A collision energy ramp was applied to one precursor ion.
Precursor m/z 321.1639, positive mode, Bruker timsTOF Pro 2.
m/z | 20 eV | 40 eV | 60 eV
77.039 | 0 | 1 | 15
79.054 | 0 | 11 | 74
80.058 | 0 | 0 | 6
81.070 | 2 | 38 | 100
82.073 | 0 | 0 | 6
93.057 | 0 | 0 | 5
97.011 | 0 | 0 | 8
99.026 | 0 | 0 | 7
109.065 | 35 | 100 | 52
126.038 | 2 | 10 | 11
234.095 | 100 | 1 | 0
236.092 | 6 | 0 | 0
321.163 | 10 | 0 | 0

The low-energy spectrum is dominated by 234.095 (C13H16NOS+), the high-energy spectrum by 81.070 (C6H9+).
Adduct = [M+H]+
Formula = C17H24N2O2S
Smiles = O=C(NCC(c1cccs1)N1CCOCC1)C1C2CCCC21
